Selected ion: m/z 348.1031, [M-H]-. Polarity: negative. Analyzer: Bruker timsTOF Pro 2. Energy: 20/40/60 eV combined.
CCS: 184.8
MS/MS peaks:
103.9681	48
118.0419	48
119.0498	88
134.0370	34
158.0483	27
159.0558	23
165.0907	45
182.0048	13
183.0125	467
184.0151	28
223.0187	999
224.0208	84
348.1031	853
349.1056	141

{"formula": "C16H19N3O4S", "smiles": "O=S(=O)(Nc1nnc(CC2CCCC2)o1)c1ccc2c(c1)CCO2"}
